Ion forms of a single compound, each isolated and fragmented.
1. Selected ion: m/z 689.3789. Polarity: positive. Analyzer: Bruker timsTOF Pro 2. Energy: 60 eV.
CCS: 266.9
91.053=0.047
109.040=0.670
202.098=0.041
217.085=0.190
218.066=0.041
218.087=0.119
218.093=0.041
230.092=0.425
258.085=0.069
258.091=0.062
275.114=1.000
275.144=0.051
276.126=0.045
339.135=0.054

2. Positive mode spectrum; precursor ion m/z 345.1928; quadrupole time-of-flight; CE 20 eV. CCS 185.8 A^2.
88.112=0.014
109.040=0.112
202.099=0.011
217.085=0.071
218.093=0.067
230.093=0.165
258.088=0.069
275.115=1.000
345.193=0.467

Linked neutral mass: 344.1858 from 689.3789 as [2M+H]+, 344.1855 from 345.1928 as [M+H]+
FORMULA: C18H24N4O3
FRAGMENTS: from the [M+H]+ precursor, 275.115 C13H15N4O3+; 258.088 C13H12N3O3+; 230.093 C12H12N3O2+; 218.093 C11H12N3O2+; 109.040 C5H5N2O+
SMILES: CC(C)C(C)NC(=O)COc1ccc(NC(=O)c2cnn(C)c2)cc1
